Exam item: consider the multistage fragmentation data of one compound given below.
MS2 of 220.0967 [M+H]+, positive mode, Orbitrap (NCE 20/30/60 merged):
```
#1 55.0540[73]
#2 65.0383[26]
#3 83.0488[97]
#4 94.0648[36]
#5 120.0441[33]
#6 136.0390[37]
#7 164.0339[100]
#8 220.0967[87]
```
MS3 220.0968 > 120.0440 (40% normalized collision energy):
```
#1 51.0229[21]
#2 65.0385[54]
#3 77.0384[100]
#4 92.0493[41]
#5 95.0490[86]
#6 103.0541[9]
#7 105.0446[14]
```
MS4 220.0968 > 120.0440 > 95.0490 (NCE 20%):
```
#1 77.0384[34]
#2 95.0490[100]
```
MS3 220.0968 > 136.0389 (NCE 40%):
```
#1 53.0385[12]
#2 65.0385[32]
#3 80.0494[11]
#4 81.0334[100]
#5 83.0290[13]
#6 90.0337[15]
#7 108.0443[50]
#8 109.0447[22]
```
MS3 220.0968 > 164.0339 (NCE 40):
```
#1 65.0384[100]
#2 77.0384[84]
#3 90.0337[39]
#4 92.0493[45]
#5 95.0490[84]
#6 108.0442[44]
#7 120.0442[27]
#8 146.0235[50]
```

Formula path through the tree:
C12H14NO3+ -(C5H8O2)-> C7H6NO+
C12H14NO3+ -(C5H8O)-> C7H6NO2+
C12H14NO3+ -(C4H8)-> C8H6NO3+
- Which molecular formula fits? C12H13NO3
- Any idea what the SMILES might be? CC1CC1C(=O)Nc1ccc(C(=O)O)cc1
